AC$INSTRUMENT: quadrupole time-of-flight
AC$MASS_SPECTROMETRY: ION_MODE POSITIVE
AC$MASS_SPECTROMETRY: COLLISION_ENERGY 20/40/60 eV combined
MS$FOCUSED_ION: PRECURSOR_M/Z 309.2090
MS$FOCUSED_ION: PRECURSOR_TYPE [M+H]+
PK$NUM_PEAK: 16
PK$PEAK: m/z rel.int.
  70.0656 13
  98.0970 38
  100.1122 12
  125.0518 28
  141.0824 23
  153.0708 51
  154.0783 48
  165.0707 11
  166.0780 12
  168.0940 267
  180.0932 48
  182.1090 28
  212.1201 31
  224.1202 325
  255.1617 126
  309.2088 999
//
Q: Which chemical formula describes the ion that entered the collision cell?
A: C16H26FN4O+
Q: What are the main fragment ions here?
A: 255.1617 C12H20FN4O+; 224.1202 C11H15FN3O+; 212.1201 C10H15FN3O+; 180.0932 C9H11FN3+; 168.0940 C8H11FN3+; 154.0783 C7H9FN3+; 98.0970 C6H12N+
Q: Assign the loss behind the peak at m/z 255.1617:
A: C4H6
Q: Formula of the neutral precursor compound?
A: C16H25FN4O
Q: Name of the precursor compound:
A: (cyclopropylmethyl)({[4-(6-ethyl-5-fluoropyrimidin-4-yl)morpholin-2-yl]methyl})methylamine
Q: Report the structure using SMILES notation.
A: CCc1ncnc(N2CCOC(CN(C)CC3CC3)C2)c1F
